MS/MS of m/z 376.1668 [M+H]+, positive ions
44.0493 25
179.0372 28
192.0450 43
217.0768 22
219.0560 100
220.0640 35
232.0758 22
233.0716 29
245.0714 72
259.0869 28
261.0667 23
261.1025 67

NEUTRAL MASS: 375.1594
CANDIDATE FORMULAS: C19H22FN3O4 (+0.2 ppm), C19H28ClF2NS (-1.0 ppm), C11H26FN5O6S (+2.0 ppm), C16H29ClF3NOS (-4.1 ppm), C13H31FN3O2PS2 (+4.2 ppm); 43 CHNOPSFCl formulas within 5 ppm
FORMULA: C19H22FN3O4
FRAGMENTS: 261.0667 C13H10FN2O3+, 233.0716 C12H10FN2O2+, 220.0640 C11H9FN2O2+, 219.0560 C11H8FN2O2+, 217.0768 C12H10FN2O+, 192.0450 C10H7FNO2+, 44.0493 C2H6N+
CLASS: Quinolines and derivatives / Quinoline carboxylic acids
SMILES: c1(N2CCNC(C)C2)c(F)cc2c(=O)c(C(=O)O)cn(C3CC3)c2c1OC
NAME: Gatifloxacin
INSTRUMENT: Orbitrap ID-X
COLLISION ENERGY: NCE 60%
